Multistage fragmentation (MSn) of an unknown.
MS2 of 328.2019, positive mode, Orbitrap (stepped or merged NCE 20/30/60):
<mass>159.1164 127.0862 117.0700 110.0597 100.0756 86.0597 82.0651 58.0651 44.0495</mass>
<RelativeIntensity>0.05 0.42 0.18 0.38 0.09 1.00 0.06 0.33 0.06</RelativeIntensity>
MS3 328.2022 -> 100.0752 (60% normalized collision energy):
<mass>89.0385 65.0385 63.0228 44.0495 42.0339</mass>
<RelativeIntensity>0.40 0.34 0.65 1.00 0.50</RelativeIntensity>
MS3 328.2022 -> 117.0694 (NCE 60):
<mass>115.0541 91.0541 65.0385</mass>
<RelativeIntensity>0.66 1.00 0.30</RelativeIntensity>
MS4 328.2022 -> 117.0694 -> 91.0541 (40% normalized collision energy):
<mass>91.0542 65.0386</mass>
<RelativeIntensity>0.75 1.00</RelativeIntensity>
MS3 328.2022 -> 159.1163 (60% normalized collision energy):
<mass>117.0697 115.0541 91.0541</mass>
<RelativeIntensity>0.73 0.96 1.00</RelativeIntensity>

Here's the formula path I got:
C19H26N3O2+ -(C14H16N2O)-> C5H10NO+
C19H26N3O2+ -(C10H17N3O2)-> C9H9+ -(C2H2)-> C7H7+
C19H26N3O2+ -(C7H11N3O2)-> C12H15+
Adduct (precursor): [M+H]+. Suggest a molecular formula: C19H25N3O2. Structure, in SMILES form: CCc1onc(C)c1NC(=O)NCC1CCc2ccccc2CC1.
